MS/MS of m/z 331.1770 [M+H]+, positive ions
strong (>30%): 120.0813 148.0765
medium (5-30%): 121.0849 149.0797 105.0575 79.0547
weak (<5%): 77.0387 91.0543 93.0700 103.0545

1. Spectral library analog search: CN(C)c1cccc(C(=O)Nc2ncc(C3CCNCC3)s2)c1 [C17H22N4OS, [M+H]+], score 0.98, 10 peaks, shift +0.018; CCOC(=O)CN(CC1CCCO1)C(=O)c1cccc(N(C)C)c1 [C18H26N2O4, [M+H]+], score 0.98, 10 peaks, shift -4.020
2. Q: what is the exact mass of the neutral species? 330.1692
3. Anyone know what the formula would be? C17H22N4O3
4. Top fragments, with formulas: 148.0765 C9H10NO+; 120.0813 C8H10N+; 105.0575 C7H7N+; 91.0543 C7H7+; 79.0547 C6H7+; 77.0387 C6H5+
5. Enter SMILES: Cc1noc(C2(NC(=O)c3cccc(N(C)C)c3)CCOCC2)n1
6. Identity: 3-(dimethylamino)-N-[4-(3-methyl-1,2,4-oxadiazol-5-yl)oxan-4-yl]benzamide
7. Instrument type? Bruker timsTOF Pro 2
8. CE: 40 eV
9. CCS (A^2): 180.1
